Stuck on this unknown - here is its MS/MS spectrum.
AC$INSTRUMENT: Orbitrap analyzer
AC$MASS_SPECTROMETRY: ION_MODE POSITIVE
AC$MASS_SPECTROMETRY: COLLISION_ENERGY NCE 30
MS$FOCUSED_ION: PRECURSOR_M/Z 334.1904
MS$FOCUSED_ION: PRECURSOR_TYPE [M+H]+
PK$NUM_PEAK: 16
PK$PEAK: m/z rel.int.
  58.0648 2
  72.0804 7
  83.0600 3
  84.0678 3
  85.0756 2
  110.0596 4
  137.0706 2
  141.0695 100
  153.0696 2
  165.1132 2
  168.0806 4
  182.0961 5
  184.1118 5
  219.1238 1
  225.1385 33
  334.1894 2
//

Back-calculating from [M+H]+, 334.1904 - 1.0073 yields a neutral mass of 333.1831 Da.
Mass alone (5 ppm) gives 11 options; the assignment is C21H23N3O, error -3.0 ppm, RDBE 12.
Identify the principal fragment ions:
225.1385 C15H17N2+, loss of C6H7NO
184.1118 C13H14N+, loss of C8H10N2O
182.0961 C13H12N+, loss of C8H12N2O
168.0806 C12H10N+, loss of C9H14N2O
141.0695 C11H9+, loss of C10H15N3O
110.0596 C6H8NO+, loss of C15H16N2
72.0804 C4H10N+, loss of C17H14N2O
Annotated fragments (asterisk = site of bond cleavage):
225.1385 *N1CCN(Cc2cccc3ccccc23)CC1
141.0695 *Cc1cccc2ccccc12
110.0596 *N=C(C)c1ccco1
Compound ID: N-[(E)-1-(2-furyl)ethylidene]-4-(1-naphthylmethyl)-1-piperazinamine; molecular formula C21H23N3O; SMILES CC(=NN1CCN(Cc2cccc3ccccc23)CC1)c1ccco1
